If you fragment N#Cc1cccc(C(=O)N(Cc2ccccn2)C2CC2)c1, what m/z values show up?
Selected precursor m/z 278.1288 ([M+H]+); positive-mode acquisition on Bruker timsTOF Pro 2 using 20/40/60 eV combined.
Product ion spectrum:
minor, <5%: m/z 74.0152 76.0186 93.0581 119.0612 147.0922 260.1187
moderate, 5-30%: m/z 75.0231 92.0501 278.1294
major, >30%: m/z 102.0345 130.0295
Collision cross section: 168.1
